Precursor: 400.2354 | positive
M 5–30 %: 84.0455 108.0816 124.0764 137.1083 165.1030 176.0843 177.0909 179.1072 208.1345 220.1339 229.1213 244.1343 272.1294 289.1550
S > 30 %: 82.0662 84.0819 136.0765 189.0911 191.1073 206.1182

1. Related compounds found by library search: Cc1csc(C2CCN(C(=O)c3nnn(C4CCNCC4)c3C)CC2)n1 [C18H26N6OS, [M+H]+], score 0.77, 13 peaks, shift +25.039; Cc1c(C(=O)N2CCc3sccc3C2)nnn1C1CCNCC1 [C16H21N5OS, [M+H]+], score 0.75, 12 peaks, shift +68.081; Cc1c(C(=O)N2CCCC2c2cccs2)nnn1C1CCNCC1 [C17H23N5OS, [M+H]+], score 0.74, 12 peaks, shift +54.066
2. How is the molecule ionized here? [M+H]+
3. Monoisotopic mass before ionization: 399.2270
4. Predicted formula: C21H29N5O3
5. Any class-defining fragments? 84.0819 = tetrahydropyridinium (piperidine type)
6. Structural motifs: amide, methoxy, secondary amine, benzene ring, piperidine, pyrrolidine
7. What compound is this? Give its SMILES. COc1cc(OC)cc(C2CCN(C(=O)c3nnn(C4CCNCC4)c3C)C2)c1
8. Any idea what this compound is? 4-{4-[3-(3,5-dimethoxyphenyl)pyrrolidine-1-carbonyl]-5-methyl-1H-1,2,3-triazol-1-yl}piperidine
9. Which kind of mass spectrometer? Bruker timsTOF Pro 2
10. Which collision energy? 40 eV
11. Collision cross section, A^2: 198.6
